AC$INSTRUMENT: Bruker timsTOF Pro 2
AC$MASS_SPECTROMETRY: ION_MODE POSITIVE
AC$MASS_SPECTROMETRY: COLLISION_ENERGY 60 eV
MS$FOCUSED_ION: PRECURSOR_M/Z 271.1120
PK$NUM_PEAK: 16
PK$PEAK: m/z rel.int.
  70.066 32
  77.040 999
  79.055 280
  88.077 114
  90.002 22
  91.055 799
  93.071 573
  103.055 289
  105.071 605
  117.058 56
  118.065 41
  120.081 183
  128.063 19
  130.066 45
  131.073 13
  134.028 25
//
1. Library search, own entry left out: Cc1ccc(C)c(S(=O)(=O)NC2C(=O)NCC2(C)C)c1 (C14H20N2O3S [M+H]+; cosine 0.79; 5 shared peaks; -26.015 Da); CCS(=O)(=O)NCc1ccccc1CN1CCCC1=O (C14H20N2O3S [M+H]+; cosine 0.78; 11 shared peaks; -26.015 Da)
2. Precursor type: [M+H]+
3. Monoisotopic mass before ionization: 270.1038
4. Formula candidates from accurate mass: C12H18N2O3S (+3.4 ppm), C15H14F4 (+5.8 ppm), C13H19O4P (+9.7 ppm); 28 CHNOPSFCl formulas within 10 ppm
5. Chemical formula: C12H18N2O3S
6. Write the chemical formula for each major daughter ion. 105.071 C8H9+; 103.055 C8H7+; 93.071 C7H9+; 91.055 C7H7+; 77.040 C6H5+
7. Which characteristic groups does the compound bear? primary amine, sulfonamide, benzene ring, morpholine
8. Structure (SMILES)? NCc1ccccc1CS(=O)(=O)N1CCOCC1
